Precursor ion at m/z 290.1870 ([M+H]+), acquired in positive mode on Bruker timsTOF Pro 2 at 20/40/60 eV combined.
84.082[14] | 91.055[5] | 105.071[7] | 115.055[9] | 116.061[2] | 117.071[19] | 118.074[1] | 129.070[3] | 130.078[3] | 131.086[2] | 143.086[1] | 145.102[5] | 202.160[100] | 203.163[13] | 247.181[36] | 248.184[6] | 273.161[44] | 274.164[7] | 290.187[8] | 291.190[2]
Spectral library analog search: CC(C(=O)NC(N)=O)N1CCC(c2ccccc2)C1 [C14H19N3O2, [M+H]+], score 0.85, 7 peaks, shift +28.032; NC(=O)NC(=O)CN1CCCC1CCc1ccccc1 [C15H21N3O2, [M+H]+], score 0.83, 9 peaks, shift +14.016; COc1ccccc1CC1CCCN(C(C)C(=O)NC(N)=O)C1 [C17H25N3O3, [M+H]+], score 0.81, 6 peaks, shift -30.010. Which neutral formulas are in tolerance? C9H23N9S (0.0 ppm), C16H23N3O2 (+2.4 ppm), C14H28NO3P (-3.3 ppm), C9H20FN9O (+7.7 ppm); 9 CHNOPSFCl formulas within 10 ppm. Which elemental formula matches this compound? C16H23N3O2. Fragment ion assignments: 273.161 C16H21N2O2+, 247.181 C15H23N2O+, 202.160 C14H20N+. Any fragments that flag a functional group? 91.055 = benzyl/tropylium; 84.082 = tetrahydropyridinium (piperidine type). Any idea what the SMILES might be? C1CN(C(C)C(=O)NC(N)=O)CCC1c1ccccc1C.
